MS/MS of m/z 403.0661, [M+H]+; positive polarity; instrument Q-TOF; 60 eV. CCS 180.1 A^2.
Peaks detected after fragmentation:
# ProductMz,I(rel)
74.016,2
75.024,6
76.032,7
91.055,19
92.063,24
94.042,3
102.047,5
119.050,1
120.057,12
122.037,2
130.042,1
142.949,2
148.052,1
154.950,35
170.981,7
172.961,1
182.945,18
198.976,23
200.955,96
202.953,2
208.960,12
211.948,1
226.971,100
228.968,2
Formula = C19H19BrN2O3
Smiles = CN1C(=O)CCN(Cc2cc3c(cc2Br)OCCO3)c2ccccc21
Name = 5-[(7-bromo-2,3-dihydro-1,4-benzodioxin-6-yl)methyl]-1-methyl-2,3,4,5-tetrahydro-1H-1,5-benzodiazepin-2-one
